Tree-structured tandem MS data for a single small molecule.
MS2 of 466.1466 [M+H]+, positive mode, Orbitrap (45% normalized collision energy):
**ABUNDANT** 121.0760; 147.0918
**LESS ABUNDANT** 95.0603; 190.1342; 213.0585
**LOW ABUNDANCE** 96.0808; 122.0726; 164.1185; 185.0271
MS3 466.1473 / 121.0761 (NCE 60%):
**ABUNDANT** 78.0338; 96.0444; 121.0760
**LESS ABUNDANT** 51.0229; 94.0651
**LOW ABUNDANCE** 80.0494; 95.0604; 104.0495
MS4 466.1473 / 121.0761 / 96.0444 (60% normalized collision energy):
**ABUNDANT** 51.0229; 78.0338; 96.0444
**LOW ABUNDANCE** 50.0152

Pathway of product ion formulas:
C21H28N3O5S2+, minus C14H19NO5S2 gives C7H9N2+
Question: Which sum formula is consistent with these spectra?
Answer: C21H27N3O5S2
Question: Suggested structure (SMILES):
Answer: c1cc(S(=O)(=O)C2CS(=O)(=O)CC2N2CCN(c3ccccn3)CC2)ccc1OCC
